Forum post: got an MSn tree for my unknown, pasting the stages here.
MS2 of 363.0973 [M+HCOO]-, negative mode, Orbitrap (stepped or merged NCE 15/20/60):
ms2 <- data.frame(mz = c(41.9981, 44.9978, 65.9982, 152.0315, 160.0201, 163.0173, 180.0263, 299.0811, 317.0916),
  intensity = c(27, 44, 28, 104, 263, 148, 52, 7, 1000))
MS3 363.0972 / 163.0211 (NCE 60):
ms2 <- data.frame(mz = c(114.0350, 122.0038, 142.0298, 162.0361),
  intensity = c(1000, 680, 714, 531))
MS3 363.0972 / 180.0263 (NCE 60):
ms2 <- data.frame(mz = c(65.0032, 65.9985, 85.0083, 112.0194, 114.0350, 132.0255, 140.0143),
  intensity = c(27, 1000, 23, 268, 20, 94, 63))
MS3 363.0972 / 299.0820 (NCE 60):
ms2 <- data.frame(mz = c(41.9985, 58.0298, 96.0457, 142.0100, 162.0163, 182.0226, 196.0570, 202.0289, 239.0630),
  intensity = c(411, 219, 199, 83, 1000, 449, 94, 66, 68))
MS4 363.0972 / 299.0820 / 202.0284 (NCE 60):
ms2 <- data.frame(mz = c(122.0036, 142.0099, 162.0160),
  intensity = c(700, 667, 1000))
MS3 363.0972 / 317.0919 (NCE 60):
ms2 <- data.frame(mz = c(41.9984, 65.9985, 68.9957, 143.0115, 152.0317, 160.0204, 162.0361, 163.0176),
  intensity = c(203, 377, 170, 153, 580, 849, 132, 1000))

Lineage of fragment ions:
C15H15F4N2O4-, minus C6H11F2NO3 gives C9H4F2NO-
C15H15F4N2O4-, minus CH4O3 gives C14H11F4N2O-, minus C5H7NO gives C9H4F4N-
C15H15F4N2O4-, minus CH2O2 gives C14H13F4N2O2-
Q: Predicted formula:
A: C14H14F4N2O2
Q: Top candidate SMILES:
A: O=C1CCCC(C(=O)NCc2ccc(F)cc2C(F)(F)F)N1
